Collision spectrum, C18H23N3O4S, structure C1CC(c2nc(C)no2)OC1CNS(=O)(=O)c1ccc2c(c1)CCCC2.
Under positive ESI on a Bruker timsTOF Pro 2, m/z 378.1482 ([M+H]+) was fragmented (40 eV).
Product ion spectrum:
WEAK: 82.066 [C5H8N+]; 93.034; 115.055 [C9H7+]; 111.056 [C5H7N2O+]; 166.098 [C8H12N3O+]; 83.050 [C5H7O+] | MEDIUM: 91.055 [C7H7+]; 159.093; 195.048 [C10H11O2S+]; 179.053 [C10H11OS+]; 116.063 [C9H8+]; 129.071 [C10H9+]; 149.072 [C8H9N2O+]; 149.097; 167.082 [C8H11N2O2+] | STRONG: 131.086 [C10H11+]
